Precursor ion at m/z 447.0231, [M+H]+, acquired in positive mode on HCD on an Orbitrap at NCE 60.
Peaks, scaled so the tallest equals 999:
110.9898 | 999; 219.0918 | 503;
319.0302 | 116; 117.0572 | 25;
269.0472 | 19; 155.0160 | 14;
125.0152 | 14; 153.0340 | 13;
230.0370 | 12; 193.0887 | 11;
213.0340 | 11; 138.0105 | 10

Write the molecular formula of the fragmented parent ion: C20H16ClN2O4S2+. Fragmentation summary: 319.0302 C15H12ClN2O2S+; 219.0918 C15H11N2+; 110.9898 C5H3OS+. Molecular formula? C20H15ClN2O4S2. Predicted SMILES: O=C(OCCN(C1=NS(=O)(=O)c2ccccc21)c1ccc(Cl)cc1)c1cccs1.
